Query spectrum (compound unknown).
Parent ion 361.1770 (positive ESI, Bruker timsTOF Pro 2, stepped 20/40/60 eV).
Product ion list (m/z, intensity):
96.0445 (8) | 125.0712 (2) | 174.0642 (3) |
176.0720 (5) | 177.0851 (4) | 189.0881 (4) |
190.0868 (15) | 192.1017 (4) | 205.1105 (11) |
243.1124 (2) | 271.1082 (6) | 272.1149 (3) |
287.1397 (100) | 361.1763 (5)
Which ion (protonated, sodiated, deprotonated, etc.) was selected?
[M+H]+
Formula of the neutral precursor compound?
C19H24N2O5
Structure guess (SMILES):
COC(=O)CC1c2cc(OC)c(OC)cc2CCN1Cc1cc(C)on1
Identify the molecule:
methyl 2-{6,7-dimethoxy-2-[(5-methyl-1,2-oxazol-3-yl)methyl]-1,2,3,4-tetrahydroisoquinolin-1-yl}acetate
